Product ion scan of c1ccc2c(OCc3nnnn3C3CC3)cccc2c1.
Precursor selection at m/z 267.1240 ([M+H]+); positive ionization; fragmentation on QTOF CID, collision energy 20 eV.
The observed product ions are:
157.066|100, 144.058|58, 224.108|12, 267.125|11, 124.075|11, 184.076|6
CCS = 159.9
